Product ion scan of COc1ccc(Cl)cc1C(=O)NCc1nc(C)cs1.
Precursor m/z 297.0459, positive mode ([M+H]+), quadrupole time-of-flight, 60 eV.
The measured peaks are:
30-100%: 125.987 / 111.000
5-30%: 169.006 / 153.982 / 75.023 / 97.992 / 77.039 / 72.003
Ion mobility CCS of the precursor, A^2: 167.0
